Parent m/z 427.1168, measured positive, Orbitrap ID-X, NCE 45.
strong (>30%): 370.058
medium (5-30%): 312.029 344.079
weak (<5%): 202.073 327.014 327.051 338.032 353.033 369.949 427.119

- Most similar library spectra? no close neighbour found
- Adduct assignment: [M+H]+
- Candidate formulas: C21H19ClN4O4 (+0.1 ppm), C13H19N10O3PS (-1.1 ppm), C17H20F2N6OS2 (-3.0 ppm), C15H19F4N4O4P (+3.6 ppm), C9H22ClF3N10S2 (-3.7 ppm); 136 CHNOPSFCl formulas within 5 ppm
- Which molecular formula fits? C21H19ClN4O4
- Proposed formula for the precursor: C21H20ClN4O4+
- Identify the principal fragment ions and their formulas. 370.058 C18H13ClN3O4+; 344.079 C17H15ClN3O3+; 338.032 C17H9ClN3O3+
- What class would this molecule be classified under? Quinolines and derivatives / Quinoline carboxamides
- Identity: Lenvatinib
- SMILES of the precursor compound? COc1cc2nccc(Oc3ccc(NC(=O)NC4CC4)c(Cl)c3)c2cc1C(N)=O
